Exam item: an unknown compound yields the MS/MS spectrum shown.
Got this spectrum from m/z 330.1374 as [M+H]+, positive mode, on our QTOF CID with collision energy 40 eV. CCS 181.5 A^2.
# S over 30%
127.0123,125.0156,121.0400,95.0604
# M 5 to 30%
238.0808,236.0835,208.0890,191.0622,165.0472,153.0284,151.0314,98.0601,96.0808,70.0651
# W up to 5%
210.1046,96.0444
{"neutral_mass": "329.1295", "precursor_ion": "C18H21ClN3O+", "formula": "C18H20ClN3O", "smiles": "O=C(Nc1ccncc1)N1CCCCCC1c1ccc(Cl)cc1"}
